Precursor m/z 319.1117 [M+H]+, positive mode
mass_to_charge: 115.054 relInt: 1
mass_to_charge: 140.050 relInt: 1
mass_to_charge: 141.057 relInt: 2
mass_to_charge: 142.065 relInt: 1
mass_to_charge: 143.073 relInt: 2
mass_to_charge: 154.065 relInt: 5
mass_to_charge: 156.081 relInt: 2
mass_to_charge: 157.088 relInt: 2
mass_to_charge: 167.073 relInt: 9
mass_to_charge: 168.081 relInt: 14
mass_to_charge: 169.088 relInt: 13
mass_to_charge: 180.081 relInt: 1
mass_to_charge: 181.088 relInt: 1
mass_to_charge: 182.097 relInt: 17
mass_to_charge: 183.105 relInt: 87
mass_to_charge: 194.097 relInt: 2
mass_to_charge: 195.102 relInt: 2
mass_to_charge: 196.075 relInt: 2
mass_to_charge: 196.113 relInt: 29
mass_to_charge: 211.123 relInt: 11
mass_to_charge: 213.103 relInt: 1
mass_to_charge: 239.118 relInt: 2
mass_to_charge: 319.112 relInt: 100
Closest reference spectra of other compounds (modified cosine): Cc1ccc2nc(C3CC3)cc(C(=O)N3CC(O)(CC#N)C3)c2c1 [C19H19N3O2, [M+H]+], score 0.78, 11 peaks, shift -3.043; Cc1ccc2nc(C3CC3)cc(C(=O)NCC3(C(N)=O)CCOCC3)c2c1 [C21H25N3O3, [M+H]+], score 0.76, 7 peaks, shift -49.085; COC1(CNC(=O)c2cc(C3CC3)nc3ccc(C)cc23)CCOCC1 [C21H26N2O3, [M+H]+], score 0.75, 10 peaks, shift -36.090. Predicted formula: C16H18N2O3S. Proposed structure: CS(=O)(=O)CCNC(=O)c1cc(C2CC2)nc2ccccc12. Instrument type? Bruker timsTOF Pro 2. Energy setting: stepped 20/40/60 eV. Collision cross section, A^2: 173.1.
